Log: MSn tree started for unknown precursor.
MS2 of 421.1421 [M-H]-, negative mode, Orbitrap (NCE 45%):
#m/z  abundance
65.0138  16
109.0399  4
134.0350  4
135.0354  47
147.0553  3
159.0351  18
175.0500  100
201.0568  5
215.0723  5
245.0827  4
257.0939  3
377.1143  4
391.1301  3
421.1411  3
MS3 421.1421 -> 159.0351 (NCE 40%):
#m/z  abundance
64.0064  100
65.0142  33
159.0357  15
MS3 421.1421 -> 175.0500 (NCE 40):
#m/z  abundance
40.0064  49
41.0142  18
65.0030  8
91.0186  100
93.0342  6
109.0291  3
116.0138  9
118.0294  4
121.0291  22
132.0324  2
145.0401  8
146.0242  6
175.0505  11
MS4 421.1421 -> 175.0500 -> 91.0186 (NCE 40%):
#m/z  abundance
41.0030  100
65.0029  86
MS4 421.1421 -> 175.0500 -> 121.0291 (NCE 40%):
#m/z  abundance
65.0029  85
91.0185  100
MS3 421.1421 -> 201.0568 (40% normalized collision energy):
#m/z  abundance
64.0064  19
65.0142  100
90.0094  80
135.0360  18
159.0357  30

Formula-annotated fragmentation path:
C21H18FN6O3- -(C14H13FNO2)-> C7H5N5O- -(CH2N5)-> C6H3O-
C21H18FN6O3- -(C14H13FNO2)-> C7H5N5O- -(C2H2N2)-> C5H3N3O-
formula	C21H19FN6O3
smiles	c1cc2c(cc1CNc1nc(NCCO)c3cnn(-c4ccc(F)cc4)c3n1)OCO2
